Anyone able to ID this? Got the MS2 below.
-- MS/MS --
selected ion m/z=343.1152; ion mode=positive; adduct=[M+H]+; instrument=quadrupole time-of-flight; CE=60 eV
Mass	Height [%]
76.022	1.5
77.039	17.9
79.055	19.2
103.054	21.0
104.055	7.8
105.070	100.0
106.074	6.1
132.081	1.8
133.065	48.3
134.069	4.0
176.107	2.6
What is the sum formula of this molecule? C15H22N2O3S2. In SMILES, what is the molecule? Cc1cc(C)cc(C(=O)NCCS(=O)(=O)N2CCSCC2)c1. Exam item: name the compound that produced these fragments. 3,5-dimethyl-N-[2-(thiomorpholine-4-sulfonyl)ethyl]benzamide.
